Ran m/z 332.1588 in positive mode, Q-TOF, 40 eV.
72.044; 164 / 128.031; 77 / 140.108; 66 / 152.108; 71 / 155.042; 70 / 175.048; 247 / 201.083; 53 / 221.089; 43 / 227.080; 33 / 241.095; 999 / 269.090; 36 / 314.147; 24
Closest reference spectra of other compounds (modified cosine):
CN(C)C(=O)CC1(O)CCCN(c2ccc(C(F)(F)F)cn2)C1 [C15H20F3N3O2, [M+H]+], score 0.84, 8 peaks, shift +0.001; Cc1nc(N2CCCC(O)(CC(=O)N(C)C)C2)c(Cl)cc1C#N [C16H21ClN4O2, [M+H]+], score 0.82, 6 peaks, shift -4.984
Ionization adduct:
[M+H]+
Exact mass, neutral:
331.1508
Which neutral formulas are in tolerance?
C15H20F3N3O2 (+2.3 ppm), C11H27FN3O3PS (+6.2 ppm), C15H26ClN3OS (+9.1 ppm); 44 CHNOPSFCl formulas within 10 ppm
What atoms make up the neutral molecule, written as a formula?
C15H20F3N3O2
Determine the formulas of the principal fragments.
241.095 C12H12F3N2+; 175.048 C7H6F3N2+; 72.044 C3H6NO+
functional_groups:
amide; alcohol; pyridine; piperidine; trifluoromethyl
Compound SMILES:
CN(C)C(=O)CC1(O)CCCN(c2ncccc2C(F)(F)F)C1
Which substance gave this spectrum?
2-{3-hydroxy-1-[3-(trifluoromethyl)pyridin-2-yl]piperidin-3-yl}-N,N-dimethylacetamide
